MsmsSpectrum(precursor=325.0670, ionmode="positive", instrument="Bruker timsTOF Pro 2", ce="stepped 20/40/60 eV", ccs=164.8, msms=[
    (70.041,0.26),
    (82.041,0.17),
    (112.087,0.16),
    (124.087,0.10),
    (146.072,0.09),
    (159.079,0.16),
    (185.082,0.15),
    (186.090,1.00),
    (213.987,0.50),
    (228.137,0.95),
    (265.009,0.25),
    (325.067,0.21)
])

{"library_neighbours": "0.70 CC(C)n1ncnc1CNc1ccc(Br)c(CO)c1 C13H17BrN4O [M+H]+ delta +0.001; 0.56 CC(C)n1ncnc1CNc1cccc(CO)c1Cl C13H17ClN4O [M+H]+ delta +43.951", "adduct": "[M+H]+", "formula": "C13H17BrN4O", "precursor_ion": "C13H18BrN4O+", "fragments": "228.137 C13H16N4+, 213.987 C8H9BrNO+, 70.041 C2H4N3+", "smiles": "CC(C)n1ncnc1CNc1cc(CO)ccc1Br"}
